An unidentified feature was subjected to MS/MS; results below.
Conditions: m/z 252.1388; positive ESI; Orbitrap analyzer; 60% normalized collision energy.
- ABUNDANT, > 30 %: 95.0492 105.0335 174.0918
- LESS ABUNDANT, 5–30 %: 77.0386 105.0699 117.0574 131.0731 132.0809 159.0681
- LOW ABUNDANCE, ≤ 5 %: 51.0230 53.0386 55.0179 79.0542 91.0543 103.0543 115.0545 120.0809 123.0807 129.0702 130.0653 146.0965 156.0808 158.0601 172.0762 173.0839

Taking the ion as [M+H]+, the neutral mass is 252.1388 - 1.0073 = 251.1315 Da.
5 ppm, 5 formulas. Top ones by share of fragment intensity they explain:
C17H17NO +2.0 ppm, 100%
C14H18FNO2 -2.5 ppm, 99%
C7H15F2N7O +3.6 ppm, 60%
Scoring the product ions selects C17H17NO (mass error +2.0 ppm, RDBE 10).
So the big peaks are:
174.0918 C11H12NO+, loss of benzene (C6H6)
159.0681 C10H9NO+, loss of C7H9
117.0574 C8H7N+, loss of C9H11O
105.0335 C7H5O+, loss of C10H13N; benzoyl
77.0386 C6H5+, loss of C11H13NO; phenyl
Fragmentation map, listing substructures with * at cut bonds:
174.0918 *C(=O)C=CNc1cc(C)ccc1C
105.0335 *C(=O)c1ccccc1
77.0386 *c1ccccc1
The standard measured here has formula C17H17NO and structure Cc1ccc(C)c(NC=CC(=O)c2ccccc2)c1.
Closely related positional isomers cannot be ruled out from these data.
